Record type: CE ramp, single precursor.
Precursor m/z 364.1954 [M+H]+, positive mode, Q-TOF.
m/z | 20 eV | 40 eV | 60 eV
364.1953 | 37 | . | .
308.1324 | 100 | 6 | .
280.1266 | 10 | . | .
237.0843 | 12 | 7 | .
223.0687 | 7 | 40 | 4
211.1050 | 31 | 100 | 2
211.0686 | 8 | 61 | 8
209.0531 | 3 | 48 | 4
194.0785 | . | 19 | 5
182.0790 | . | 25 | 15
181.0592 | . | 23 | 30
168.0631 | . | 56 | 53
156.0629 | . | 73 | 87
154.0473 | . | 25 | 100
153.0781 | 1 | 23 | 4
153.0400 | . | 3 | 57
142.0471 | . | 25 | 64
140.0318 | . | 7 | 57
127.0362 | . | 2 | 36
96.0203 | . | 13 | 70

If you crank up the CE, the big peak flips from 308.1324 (C14H16F2N5O+) to 154.0473 (C8H6F2N+).
1. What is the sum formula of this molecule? C18H23F2N5O
2. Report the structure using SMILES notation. N1(c2ccc(F)c(F)c2)CCCN(C(=O)c2cn(C(C)(C)C)nn2)CC1
3. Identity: 1-(1-tert-butyl-1H-1,2,3-triazole-4-carbonyl)-4-(3,4-difluorophenyl)-1,4-diazepane
